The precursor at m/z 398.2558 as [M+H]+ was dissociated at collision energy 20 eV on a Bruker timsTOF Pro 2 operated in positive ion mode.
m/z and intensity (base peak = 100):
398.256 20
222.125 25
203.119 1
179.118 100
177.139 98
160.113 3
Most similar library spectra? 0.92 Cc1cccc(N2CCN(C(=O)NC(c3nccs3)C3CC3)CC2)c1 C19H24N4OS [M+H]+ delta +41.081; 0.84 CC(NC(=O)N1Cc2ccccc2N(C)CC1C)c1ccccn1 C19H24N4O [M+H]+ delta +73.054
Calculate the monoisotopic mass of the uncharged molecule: 397.2478
What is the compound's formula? C22H31N5O2
Interpreted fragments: 222.125 C11H16N3O2+; 179.118 C10H15N2O+; 177.139 C11H17N2+
Key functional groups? methoxy; aniline nitrogen; urea; benzene ring; pyrazole
Can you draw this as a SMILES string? COCCn1cc2c(n1)C(NC(=O)N1Cc3ccccc3N(C)CC1C)CCC2
